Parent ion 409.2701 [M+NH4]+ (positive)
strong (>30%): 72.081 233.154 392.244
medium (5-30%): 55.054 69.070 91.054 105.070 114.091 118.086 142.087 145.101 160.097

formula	C22H33NO5
class	Organoheterocyclic compounds / Naphthofurans
smiles	O(C(=O)C(NC(C)=O)C(C)C)C1CCC(C)(C)C2CCC3=C(COC3=O)C12C
name	Purpuride
reported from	Penicillium purpurogenum
instrument	Orbitrap ID-X, MSn scans merged into one pseudo-MS2
collision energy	stepped or merged NCE 15/20/40/60
